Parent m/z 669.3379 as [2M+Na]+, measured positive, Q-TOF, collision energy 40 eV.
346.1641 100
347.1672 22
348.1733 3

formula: C18H21N5O
fragments: 346.1641 C18H21N5NaO+
